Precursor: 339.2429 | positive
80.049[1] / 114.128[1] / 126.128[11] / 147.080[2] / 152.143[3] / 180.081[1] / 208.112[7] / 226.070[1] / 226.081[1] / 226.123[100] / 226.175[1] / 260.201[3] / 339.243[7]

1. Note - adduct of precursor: [M+H]+
2. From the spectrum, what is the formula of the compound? C22H30N2O
3. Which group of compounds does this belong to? Benzenoids > Benzene and substituted derivatives > Phenylbutylamines
4. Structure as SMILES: CC1CCCC(C)N1CCCC(O)(c1ccccc1)c1ccccn1
5. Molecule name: Pirmenol
6. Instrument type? Orbitrap ID-X
7. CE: NCE 30%
